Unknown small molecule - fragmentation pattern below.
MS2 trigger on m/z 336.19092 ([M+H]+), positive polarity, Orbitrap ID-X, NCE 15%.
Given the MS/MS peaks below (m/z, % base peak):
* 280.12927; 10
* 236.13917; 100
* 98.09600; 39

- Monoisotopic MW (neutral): 335.1845
- What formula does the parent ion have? C17H26N3O4+
- Fragment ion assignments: 280.12927 C13H18N3O4+, 236.13917 C12H18N3O2+, 98.09600 C6H12N+
- Write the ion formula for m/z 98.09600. C6H12N+
- Neutral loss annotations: C4H8 (butene) to 280.12927; C5H8O2 (a Boc group, as isobutene + CO2) to 236.13917
- Predicted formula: C17H25N3O4
- Number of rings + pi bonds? 7
- Substructures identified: amide; carbamate; pyridine; piperidine
- Predicted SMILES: CC(C)(C)OC(=O)N1CCCC(COc2cc(C(N)=O)ccn2)C1
